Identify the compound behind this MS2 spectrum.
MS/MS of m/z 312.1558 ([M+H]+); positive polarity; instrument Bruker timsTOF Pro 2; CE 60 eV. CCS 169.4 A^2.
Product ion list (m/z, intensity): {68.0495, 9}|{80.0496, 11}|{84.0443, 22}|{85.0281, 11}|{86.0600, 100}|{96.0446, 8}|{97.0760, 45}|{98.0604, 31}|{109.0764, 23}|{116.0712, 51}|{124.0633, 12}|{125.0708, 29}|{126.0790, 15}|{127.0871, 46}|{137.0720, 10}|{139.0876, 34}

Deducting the [M+H]+ adduct from the precursor gives 312.1558 - 1.0073 = 311.1485 Da.
28 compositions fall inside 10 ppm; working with C14H21N3O5 (+1.3 ppm; RDBE 6).
Subformula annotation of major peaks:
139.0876 C7H11N2O+, loss of C7H11NO4
127.0871 C6H11N2O+, loss of C8H11NO4
116.0712 C5H10NO2+, loss of C9H12N2O3
97.0760 C5H9N2+, loss of C9H13NO5
86.0600 C4H8NO+, loss of C10H14N2O4
Identity: 2-(4-{2-[(1,3,5-trimethyl-1H-pyrazol-4-yl)oxy]acetyl}morpholin-3-yl)acetic acid, C14H21N3O5, structure N1(C(=O)COc2c(C)nn(C)c2C)CCOCC1CC(=O)O.
